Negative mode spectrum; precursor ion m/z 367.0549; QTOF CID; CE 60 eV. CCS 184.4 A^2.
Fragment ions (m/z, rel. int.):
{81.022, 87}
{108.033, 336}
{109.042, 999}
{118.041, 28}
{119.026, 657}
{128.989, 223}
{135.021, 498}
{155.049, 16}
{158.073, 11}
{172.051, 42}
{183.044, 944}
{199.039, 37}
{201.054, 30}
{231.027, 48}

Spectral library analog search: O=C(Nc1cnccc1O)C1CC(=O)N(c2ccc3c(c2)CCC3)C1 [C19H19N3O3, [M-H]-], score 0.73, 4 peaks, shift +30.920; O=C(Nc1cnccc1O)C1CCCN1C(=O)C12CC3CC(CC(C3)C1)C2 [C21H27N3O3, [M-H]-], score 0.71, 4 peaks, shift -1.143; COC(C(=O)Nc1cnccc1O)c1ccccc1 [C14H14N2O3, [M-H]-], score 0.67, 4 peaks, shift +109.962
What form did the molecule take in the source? [M-H]-
neutral_monoisotopic_mass: 368.0613
Formulas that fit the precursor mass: C9H17ClF3N4O4P (-1.7 ppm), C14H16N4O4S2 (+2.4 ppm), C10H22ClO10P (-4.7 ppm), C17H18FO4PS (-7.0 ppm), C18H8N8S (+7.9 ppm); 175 CHNOPSFCl formulas within 10 ppm
Assigned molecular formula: C14H16N4O4S2
Canonical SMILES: O=C(Nc1cnccc1O)c1cc(S(=O)(=O)N2CCSCC2)c[nH]1
